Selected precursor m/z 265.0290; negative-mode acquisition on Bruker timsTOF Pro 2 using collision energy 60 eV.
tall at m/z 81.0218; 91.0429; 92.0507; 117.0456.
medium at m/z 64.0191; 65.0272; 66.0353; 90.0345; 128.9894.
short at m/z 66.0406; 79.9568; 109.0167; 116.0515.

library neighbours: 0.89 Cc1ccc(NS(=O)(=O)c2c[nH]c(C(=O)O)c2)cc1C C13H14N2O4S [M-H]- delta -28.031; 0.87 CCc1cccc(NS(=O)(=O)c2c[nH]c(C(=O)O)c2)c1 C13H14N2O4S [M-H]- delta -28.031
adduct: [M-H]-
neutral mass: 266.0361
formula: C11H10N2O4S
fragments: 92.0507 C6H6N-, 91.0429 C6H5N-, 90.0345 C6H4N-, 81.0218 C4H3NO-, 65.0272 C4H3N-
groups: carboxylic acid; aniline nitrogen; sulfonamide; benzene ring
smiles: [nH]1cc(S(=O)(=O)Nc2ccccc2)cc1C(=O)O
name: 4-(phenylsulfamoyl)-1H-pyrrole-2-carboxylic acid
